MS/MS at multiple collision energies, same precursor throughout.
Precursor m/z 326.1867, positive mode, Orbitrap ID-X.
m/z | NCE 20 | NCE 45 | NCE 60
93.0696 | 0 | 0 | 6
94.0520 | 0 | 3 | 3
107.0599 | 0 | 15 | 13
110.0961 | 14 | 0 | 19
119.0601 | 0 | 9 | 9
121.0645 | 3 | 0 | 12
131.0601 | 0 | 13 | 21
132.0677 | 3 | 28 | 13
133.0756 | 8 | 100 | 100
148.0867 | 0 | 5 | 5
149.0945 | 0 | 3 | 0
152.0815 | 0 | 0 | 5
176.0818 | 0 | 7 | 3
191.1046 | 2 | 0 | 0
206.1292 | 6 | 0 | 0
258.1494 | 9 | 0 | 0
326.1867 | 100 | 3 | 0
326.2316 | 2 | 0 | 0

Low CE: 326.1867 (C19H24N3O2+) most intense. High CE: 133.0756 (C8H9N2+) most intense.
ADDUCT: [M+H]+
FRAGMENTS: 133.0756 C8H9N2+; 132.0677 C8H8N2+; 131.0601 C8H7N2+; 121.0645 C8H9O+; 107.0599 C6H7N2+
FORMULA: C19H23N3O2
SMILES: CC(C)c1ccc(OCC(=O)NC2CN(c3ccccn3)C2)cc1
NAME: 2-[4-(propan-2-yl)phenoxy]-N-[1-(pyridin-2-yl)azetidin-3-yl]acetamide
